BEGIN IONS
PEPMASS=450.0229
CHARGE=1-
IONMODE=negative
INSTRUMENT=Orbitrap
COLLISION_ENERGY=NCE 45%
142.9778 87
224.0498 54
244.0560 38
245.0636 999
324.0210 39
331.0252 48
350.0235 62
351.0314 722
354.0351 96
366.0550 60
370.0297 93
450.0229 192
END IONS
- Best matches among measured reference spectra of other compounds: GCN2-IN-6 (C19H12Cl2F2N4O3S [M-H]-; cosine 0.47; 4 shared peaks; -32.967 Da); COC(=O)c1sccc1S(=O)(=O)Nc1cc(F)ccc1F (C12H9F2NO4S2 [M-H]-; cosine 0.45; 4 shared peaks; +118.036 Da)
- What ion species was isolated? [M-H]-
- Which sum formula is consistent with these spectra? C18H12ClF2N5O3S
- Major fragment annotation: 245.0636 C12H7F2N4-
- Assign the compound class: Pyridinesulfonamides
- Structural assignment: COc1ncc(Cl)cc1S(=O)(=O)Nc1ccc(F)c(C#Cc2cnc(N)nc2)c1F
- State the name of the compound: GCN2iB
